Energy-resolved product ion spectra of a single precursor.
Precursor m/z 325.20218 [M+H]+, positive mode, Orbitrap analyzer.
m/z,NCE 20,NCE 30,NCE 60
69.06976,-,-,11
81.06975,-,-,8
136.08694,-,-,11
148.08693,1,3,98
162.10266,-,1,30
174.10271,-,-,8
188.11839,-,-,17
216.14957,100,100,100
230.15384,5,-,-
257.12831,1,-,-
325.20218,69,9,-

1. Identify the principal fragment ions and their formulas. 216.14957 C13H18N3+, 188.11839 C11H14N3+, 162.10266 C9H12N3+, 148.08693 C8H10N3+, 136.08694 C7H10N3+, 69.06976 C5H9+
2. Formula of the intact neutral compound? C19H24N4O
3. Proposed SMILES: c12ncnc(N3CCC(COc4ncccc4C)CC3)c1CCC2
